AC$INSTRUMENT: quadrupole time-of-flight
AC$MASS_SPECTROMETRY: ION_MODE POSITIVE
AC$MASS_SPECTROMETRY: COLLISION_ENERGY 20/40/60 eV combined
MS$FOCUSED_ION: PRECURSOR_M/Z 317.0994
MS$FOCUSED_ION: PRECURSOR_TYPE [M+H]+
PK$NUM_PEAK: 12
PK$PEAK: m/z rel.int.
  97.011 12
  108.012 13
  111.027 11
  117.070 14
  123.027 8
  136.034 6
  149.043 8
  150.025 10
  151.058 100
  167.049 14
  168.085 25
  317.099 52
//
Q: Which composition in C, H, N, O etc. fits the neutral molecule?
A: C13H20N2O3S2
Q: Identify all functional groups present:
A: amide; sulfonamide; thiophene
Q: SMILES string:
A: CCC1c2ccsc2CCN1C(=O)CCNS(C)(=O)=O
